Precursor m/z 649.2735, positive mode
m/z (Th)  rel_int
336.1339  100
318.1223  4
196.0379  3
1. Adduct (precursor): [2M+Na]+
2. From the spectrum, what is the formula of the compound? C17H19N3O3
3. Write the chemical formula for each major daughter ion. 318.1223 C17H17N3NaO2+
4. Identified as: 2-(methoxymethyl)-1-(quinoline-2-carbonyl)pyrrolidine-2-carboxamide
5. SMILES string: COCC1(C(N)=O)CCCN1C(=O)c1ccc2ccccc2n1
6. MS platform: Bruker timsTOF Pro 2
7. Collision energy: 60 eV
8. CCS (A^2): 244.0
